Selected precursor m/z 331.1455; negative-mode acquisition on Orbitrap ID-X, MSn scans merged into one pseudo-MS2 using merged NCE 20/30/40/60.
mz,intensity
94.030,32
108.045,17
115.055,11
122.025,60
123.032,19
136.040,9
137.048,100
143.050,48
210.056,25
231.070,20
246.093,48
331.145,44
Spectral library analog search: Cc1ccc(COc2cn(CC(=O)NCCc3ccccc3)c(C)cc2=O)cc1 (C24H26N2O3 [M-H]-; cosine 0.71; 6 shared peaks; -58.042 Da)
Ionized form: [M-H]-
Which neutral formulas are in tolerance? C10H25FN4O5S (-0.6 ppm), C18H21FN2O3 (-2.5 ppm), C20H25ClO2 (-4.6 ppm); 26 CHNOPSFCl formulas within 5 ppm
So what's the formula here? C18H21FN2O3
Top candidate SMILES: Cc1cc(=O)c(OCc2ccccc2F)cn1CC(=O)NC(C)C
